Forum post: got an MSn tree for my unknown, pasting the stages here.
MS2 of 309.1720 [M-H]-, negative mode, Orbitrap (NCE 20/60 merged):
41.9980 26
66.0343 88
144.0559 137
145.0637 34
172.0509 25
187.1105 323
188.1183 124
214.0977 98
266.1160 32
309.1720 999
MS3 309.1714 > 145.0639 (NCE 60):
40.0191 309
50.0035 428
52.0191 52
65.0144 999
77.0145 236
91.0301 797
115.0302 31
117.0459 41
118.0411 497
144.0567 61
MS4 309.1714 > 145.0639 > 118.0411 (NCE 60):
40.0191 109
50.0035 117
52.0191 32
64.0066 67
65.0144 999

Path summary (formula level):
C18H21N4O- -(C10H14NO)-> C8H7N3- -(C2H3)-> C6H4N3-
Formula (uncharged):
C18H22N4O
Enter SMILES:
CC(C)Cc1nc2ccc(NC(=O)C(C)n3cccc3)cc2[nH]1
